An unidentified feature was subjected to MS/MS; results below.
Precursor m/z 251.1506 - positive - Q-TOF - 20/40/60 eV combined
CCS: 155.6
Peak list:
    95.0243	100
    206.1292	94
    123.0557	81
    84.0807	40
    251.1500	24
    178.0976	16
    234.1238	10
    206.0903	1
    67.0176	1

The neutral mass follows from [M+H]+ as 251.1506 - 1.0073 = 250.1433 Da.
How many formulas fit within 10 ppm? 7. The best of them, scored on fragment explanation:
C12H18N4O2 +1.4 ppm, 100%
C9H19FN4O3 -3.2 ppm, 42%
C7H19ClN8 +4.8 ppm, 72%
m/z 206.1292 fits C11H16N3O+ from C12H18N4O2 but has no sub-formula in C7H19ClN8.
Consensus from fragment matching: C12H18N4O2 (+1.4 ppm error, RDBE 6).
Can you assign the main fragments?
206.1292 C11H16N3O+, loss of formamide (or NH3 + CO) (CH3NO)
178.0976 C9H12N3O+, loss of C3H7NO
123.0557 C6H7N2O+, loss of C6H12N2O
95.0243 C4H3N2O+, loss of C8H16N2O
84.0807 C5H10N+, loss of C7H9N3O2; tetrahydropyridinium (piperidine type)
Substructures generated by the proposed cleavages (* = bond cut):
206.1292 *C1CCCCN1C(=O)c1ccnn1CC
123.0557 *C(=O)c1ccnn1CC
95.0243 *C(=O)c1ccnn1*
84.0807 *C1CCCCN1*
The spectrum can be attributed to 1-(1-ethyl-1H-pyrazole-5-carbonyl)piperidine-2-carboxamide, C12H18N4O2, CCn1nccc1C(=O)N1CCCCC1C(N)=O.
